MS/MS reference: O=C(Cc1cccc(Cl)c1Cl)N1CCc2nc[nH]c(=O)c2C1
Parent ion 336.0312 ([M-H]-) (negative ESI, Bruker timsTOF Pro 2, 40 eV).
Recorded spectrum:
121.040:100(C6H5N2O-) 123.056:6(C6H7N2O-) 148.051:10(C7H6N3O-) 150.067:30(C7H8N3O-) 158.977:2(C7H5Cl2-)
CCS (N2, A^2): 175.0
